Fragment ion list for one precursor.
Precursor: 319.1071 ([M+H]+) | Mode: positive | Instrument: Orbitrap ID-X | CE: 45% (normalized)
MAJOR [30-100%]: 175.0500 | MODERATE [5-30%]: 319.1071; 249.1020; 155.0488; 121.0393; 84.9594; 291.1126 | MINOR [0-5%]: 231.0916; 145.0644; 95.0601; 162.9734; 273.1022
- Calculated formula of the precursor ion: C19H15N2O3+
- The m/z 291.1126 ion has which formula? C18H15N2O2+
- Which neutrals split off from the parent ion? CO (carbon monoxide) to 291.1126
- Based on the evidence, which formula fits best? C19H14N2O3
- Degree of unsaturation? 14
- In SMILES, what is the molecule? O=C1CC2c3ccccc3C1C1C(=O)N(c3cccnc3)C(=O)C21
- Proper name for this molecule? 11-(3-pyridinyl)-11-azatetracyclo[6.5.2.0~2,7~.0~9,13~]pentadeca-2,4,6-triene-10,12,14-trione
